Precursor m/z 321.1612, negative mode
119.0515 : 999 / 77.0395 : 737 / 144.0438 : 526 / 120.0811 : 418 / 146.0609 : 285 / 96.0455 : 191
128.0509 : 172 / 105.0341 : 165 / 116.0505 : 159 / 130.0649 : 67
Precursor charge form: [M-H]-. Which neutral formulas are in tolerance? C20H22N2O2 (+1.1 ppm), C12H26N4O4S (+3.1 ppm), C13H27N2O5P (+8.4 ppm); 28 CHNOPSFCl formulas within 10 ppm. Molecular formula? C20H22N2O2. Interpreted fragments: 146.0609 C9H8NO-; 144.0438 C9H6NO-; 120.0811 C8H10N-; 119.0515 C8H7O-; 77.0395 C6H5-. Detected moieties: amide, benzene ring, pyrrolidine. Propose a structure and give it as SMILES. C1(C(=O)Nc2ccccc2CC)CCCN1C(=O)c1ccccc1. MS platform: Bruker timsTOF Pro 2. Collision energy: 60 eV. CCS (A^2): 179.2.
